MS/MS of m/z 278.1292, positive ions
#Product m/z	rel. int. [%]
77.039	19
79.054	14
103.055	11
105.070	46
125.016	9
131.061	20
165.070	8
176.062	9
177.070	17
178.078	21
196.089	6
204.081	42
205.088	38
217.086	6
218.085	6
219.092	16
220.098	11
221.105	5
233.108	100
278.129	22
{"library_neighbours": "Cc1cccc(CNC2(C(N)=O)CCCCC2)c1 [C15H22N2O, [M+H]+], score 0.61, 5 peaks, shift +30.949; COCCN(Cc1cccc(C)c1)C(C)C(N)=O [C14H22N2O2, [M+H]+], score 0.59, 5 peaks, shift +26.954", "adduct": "[M+H-CH3OH]+", "candidate_formulas": "C11H19N9S (-0.9 ppm), C18H19N3O2 (+1.3 ppm), C14H25ClFNO3 (-8.3 ppm); 26 CHNOPSFCl formulas within 10 ppm", "formula": "C18H19N3O2", "neutral_losses": "CH3NO (formamide (or NH3 + CO)) to 233.108", "diagnostic_ions": "77.039 = phenyl", "rdbe": "11", "smiles": "COCc1cccc(CNC(=O)CNc2ccc(C#N)cc2)c1", "instrument": "Bruker timsTOF Pro 2", "collision_energy": "stepped 20/40/60 eV", "ccs": "156.2"}
